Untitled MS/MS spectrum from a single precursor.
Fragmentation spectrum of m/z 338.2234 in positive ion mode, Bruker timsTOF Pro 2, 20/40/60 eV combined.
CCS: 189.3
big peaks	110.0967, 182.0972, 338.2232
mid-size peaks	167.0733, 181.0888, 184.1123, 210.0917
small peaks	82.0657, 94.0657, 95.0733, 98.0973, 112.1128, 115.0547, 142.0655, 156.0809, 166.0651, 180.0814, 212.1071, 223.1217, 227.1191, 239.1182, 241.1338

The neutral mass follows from [M+H]+ as 338.2234 - 1.0073 = 337.2161 Da.
Even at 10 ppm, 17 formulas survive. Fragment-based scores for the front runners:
C13H29ClFN7 +1.3 ppm, 57%
C21H27N3O +2.1 ppm, 99%
C11H25F2N9O +3.3 ppm, 67%
C14H24FN9 +6.7 ppm, 71%
Consensus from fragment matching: C21H27N3O (+2.1 ppm error, RDBE 10).
Main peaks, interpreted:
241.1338 C15H17N2O+, loss of C6H11N
210.0917 C14H12NO+, loss of C7H16N2
184.1123 C13H14N+, loss of C8H14N2O
182.0972 C13H12N+, loss of C8H16N2O
181.0888 C13H11N+, loss of C8H17N2O
167.0733 C12H9N+, loss of C9H19N2O
112.1128 C7H14N+, loss of C14H14N2O
110.0967 C7H12N+, loss of C14H16N2O
95.0733 C6H9N+, loss of C15H19N2O
Substructures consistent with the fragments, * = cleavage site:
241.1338 *CNC(=O)c1cc(C2CC2)nc2ccc(C)cc12
210.0917 *C(=O)c1cc(C2CC2)nc2ccc(C)cc12
184.1123 *c1cc(C2CC2)nc2ccc(C)cc12
182.0972 *c1cc(C2CC2)nc2ccc(C)cc12
Pretty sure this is Cc1ccc2nc(C3CC3)cc(C(=O)NCC3CCCN(C)C3)c2c1 - formula checks out as C21H27N3O.
